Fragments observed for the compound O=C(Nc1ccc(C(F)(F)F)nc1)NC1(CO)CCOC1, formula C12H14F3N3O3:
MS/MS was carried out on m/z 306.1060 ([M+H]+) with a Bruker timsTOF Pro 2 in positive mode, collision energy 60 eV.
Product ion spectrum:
m/z 91.029 I 2 [C5H3N2+]
m/z 93.045 I 20 [C5H5N2+]
m/z 114.015 I 3
m/z 116.032 I 4
m/z 119.025 I 19
m/z 123.036 I 5
m/z 141.027 I 11
m/z 143.043 I 100
m/z 169.022 I 51
m/z 189.028 I 2 [C7H4F3N2O+]
CCS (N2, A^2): 165.1
